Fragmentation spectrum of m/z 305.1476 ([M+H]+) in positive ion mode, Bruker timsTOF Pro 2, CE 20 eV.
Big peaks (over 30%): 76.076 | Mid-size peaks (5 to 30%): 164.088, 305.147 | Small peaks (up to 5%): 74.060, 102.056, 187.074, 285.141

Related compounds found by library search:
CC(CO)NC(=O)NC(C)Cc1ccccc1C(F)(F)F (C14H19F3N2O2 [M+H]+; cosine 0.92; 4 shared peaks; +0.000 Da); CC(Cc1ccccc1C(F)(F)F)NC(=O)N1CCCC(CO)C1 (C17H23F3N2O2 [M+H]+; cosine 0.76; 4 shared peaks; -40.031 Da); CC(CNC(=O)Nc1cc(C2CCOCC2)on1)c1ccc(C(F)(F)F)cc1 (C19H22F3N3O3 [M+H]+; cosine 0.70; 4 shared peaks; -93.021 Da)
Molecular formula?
C14H19F3N2O2
Molecular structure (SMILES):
c1ccc(C(F)(F)F)c(CC(C)NC(=O)N(C)CCO)c1
